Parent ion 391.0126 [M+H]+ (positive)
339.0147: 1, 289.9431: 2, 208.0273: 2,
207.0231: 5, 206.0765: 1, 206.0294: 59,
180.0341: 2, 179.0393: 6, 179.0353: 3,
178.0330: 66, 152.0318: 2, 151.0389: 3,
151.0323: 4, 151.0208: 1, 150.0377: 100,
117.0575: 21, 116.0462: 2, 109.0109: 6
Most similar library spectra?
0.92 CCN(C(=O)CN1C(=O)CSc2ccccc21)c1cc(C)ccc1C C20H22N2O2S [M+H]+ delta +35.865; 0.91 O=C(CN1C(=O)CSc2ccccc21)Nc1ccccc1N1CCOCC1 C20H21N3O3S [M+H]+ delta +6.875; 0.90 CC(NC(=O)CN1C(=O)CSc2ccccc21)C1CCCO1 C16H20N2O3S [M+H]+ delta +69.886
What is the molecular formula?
C17H15BrN2O2S
Parent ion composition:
C17H16BrN2O2S+
What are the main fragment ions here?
206.0294 C10H8NO2S+, 178.0330 C9H8NOS+, 150.0377 C8H8NS+, 117.0575 C8H7N+, 109.0109 C6H5S+
Annotated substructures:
amide; lactam; thioether; benzene ring; aryl bromide
What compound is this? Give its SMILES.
Cc1ccc(NC(=O)CN2C(=O)CSc3ccccc32)c(Br)c1
Instrument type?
Bruker timsTOF Pro 2
CE:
stepped 20/40/60 eV
